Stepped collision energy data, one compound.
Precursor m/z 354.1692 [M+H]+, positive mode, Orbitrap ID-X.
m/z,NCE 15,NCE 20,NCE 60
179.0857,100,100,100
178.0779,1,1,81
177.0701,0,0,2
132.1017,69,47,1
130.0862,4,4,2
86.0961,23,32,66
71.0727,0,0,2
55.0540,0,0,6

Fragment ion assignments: 179.0857 C14H11+; 178.0779 C14H10+; 132.1017 C6H14NO2+; 86.0961 C5H12N+. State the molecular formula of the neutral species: C21H23NO4. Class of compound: Fluorenes. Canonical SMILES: CC(C)C(C(=O)O)N(C)C(=O)OCC1c2ccccc2-c2ccccc21. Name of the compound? Fmoc-N-Me-Val-OH.
